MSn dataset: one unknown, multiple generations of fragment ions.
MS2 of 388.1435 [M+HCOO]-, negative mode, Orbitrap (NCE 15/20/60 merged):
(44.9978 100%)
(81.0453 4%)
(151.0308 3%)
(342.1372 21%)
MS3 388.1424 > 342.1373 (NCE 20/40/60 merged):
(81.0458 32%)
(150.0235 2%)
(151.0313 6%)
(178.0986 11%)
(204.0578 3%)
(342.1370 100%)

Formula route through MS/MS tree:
C18H19FN5O4- -(CH2O2)-> C17H17FN5O2-
Identify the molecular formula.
C17H18FN5O2
Canonical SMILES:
Cn1cc(C(=O)NC2CCN(c3nc4c(F)cccc4o3)CC2)cn1
